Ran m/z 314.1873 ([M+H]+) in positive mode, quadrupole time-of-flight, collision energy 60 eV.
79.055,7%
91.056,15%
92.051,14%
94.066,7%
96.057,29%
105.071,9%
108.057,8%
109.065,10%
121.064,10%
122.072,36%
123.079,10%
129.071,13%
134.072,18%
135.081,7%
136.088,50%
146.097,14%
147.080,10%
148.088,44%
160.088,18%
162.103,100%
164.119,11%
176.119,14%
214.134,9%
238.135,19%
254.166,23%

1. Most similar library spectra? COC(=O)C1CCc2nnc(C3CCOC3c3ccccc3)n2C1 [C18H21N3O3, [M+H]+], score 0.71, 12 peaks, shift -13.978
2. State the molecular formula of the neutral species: C18H23N3O2
3. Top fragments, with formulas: 254.166 C16H20N3+; 238.135 C15H16N3+; 162.103 C9H12N3+; 148.088 C8H10N3+; 136.088 C7H10N3+; 134.072 C7H8N3+; 122.072 C6H8N3+; 96.057 C4H6N3+
4. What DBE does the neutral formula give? 9
5. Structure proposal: COC(=O)C1CCc2nnc(CCCc3ccccc3)n2CC1
